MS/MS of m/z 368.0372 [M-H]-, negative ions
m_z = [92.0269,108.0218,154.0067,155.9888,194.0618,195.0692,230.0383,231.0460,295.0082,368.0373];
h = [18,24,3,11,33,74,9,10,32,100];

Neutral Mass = 369.0438
Formula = C16H16ClNO5S
Smiles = COC(=O)COc1ccc(S(=O)(=O)Nc2ccc(Cl)cc2C)cc1
Instrument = Bruker timsTOF Pro 2
Collision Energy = 20/40/60 eV combined
Ccs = 184.4
